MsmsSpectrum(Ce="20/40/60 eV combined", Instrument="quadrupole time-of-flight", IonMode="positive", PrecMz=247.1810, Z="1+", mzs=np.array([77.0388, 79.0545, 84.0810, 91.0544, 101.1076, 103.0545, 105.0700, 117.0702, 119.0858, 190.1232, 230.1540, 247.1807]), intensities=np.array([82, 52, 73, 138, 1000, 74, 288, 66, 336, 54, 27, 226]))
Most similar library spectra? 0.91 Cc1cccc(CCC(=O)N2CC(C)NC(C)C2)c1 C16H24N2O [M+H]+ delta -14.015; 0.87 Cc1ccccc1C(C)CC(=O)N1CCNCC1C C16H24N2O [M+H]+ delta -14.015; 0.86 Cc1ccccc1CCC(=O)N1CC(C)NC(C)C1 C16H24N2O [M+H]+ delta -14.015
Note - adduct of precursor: [M+H]+
Neutral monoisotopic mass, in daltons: 246.1732
Determine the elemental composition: C15H22N2O
Fragment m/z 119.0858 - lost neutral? C6H12N2O
Fingerprint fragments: 91.0544 = benzyl/tropylium, 77.0388 = phenyl
Name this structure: 3-(3-methylphenyl)-1-[(3R)-3-methylpiperazin-1-yl]propan-1-one
Compound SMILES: Cc1cccc(CCC(=O)N2CCNC(C)C2)c1
